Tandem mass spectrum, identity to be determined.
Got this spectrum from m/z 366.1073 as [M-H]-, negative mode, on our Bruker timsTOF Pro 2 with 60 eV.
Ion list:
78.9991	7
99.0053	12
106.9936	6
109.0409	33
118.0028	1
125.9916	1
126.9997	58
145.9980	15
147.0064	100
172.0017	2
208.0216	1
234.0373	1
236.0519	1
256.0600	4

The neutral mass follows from [M-H]- as 366.1073 + 1.0073 = 367.1146 Da.
Of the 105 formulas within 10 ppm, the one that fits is C17H16F3N3O3 (+0.5 ppm, RDBE 10).
Major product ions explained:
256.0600 C12H9F3NO2-, loss of C5H6N2O
147.0064 C6H2F3O-, loss of C11H13N3O2
145.9980 C6HF3O-, loss of C11H14N3O2
126.9997 C6HF2O-, loss of C11H14FN3O2
109.0409 C5H5N2O-, loss of C12H10F3NO2
99.0053 C5HF2-, loss of C12H14FN3O3
Hence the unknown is c1(F)cc(C(=O)NC2(c3noc(C4CC4)n3)CCCC2)c(F)c(O)c1F, corresponding to C17H16F3N3O3.
